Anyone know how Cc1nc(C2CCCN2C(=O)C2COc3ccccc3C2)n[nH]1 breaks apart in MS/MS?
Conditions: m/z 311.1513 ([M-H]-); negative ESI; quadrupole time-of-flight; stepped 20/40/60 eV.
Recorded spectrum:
{82.0407;27(C3H4N3-)  122.0723;165(C6H8N3-)  133.0661;212(C9H9O-)  134.0725;123(C7H8N3-)  151.0987;1000(C7H11N4-)  158.0605;57(C10H8NO-)  176.0713;215(C10H10NO2-)  311.1517;288(C17H19N4O2-)}
